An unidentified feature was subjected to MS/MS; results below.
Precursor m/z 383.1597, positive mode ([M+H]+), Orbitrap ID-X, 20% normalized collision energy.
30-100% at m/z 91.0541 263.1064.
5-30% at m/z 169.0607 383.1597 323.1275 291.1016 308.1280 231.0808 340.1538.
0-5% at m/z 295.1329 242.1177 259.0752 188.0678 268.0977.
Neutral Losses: CHNO (isocyanic acid) to 340.1538
Formula: C21H22N2O5
Smiles: COC(=O)C1=C(C)NC(=O)NC1c1ccc(OCc2ccccc2)c(OC)c1
